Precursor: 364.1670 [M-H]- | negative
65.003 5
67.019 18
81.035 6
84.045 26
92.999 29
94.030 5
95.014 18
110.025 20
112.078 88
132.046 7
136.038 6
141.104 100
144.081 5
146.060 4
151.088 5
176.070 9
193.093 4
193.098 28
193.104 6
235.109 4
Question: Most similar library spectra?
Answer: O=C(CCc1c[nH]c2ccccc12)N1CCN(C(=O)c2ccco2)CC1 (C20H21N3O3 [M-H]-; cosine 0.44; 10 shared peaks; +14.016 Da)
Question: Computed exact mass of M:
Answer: 365.1739
Question: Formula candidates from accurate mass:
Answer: C21H23N3O3 (+0.9 ppm), C15H29Cl2N5O (-1.8 ppm), C11H24FN9O2S (-4.1 ppm); 55 CHNOPSFCl formulas within 10 ppm
Question: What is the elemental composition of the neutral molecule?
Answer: C21H23N3O3
Question: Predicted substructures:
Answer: amide, benzene ring, indole, piperidine, furan
Question: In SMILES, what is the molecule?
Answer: c1cccc2c(CCC(=O)NC3CCN(C(=O)c4ccco4)CC3)c[nH]c12
Question: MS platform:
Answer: Bruker timsTOF Pro 2
Question: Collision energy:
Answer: 60 eV
Question: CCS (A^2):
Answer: 185.2
